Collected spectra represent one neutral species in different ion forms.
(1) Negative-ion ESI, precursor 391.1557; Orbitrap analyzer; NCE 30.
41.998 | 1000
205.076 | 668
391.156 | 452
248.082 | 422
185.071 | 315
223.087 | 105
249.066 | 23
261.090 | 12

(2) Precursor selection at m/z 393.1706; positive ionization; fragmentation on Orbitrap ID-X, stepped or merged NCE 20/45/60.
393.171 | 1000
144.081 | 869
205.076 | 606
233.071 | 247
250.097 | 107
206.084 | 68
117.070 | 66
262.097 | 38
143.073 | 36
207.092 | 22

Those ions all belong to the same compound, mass 392.1630 from 391.1557 as [M-H]-; 392.1633 from 393.1706 as [M+H]+.
Q: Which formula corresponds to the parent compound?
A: C25H20N4O
Q: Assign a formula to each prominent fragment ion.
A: from the [M-H]- precursor, 248.082 C15H10N3O-; 205.076 C14H9N2-; 185.071 C11H9N2O-; 41.998 CNO-
Q: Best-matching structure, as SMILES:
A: O=C(NCCc1c[nH]c2ccccc12)c1cc(-c2cccnc2)nc2ccccc12
